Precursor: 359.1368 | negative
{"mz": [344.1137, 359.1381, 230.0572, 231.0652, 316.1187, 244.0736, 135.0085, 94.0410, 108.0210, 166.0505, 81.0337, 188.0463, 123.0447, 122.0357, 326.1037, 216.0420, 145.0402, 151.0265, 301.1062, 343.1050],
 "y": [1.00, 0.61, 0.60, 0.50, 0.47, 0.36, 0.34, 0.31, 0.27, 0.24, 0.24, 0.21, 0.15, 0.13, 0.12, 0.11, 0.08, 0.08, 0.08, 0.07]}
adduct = [M-H]-
neutral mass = 360.1434
formula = C17H20N4O5
fragments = 344.1137 C16H16N4O5-, 244.0736 C12H10N3O3-, 230.0572 C11H8N3O3-, 135.0085 C7H3O3-, 94.0410 C4H4N3-
smiles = COc1ccc(C(=O)Nc2ccn(CC(=O)N3CCOCC3)n2)c(O)c1
instrument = Bruker timsTOF Pro 2
collision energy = 40 eV
ccs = 191.2
